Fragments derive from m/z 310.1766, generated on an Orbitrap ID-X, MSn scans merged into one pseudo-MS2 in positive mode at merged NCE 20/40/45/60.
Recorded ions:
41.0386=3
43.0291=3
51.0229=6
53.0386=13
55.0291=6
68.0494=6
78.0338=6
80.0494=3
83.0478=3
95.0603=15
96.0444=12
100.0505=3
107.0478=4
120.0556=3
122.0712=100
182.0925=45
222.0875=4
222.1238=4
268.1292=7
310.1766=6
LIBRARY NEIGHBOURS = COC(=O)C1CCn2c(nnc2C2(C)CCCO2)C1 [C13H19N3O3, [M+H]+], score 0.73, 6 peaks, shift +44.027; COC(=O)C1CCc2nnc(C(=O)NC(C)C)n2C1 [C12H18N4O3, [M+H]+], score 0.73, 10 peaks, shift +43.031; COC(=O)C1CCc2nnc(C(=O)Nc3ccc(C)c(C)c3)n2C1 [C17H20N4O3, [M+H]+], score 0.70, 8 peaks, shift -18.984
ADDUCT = [M+H]+
NEUTRAL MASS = 309.1689
FORMULA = C15H23N3O4
FRAGMENTS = 268.1292 C12H18N3O4+; 222.1238 C11H16N3O2+; 222.0875 C10H12N3O3+; 182.0925 C8H12N3O2+; 122.0712 C6H8N3+; 107.0478 C5H5N3+; 53.0386 C4H5+; 51.0229 C4H3+
NAME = methyl 3-[3-(propan-2-yloxy)oxolan-3-yl]-5H,6H,7H,8H-[1,2,4]triazolo[4,3-a]pyridine-7-carboxylate
SMILES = COC(=O)C1CCn2c(nnc2C2(OC(C)C)CCOC2)C1
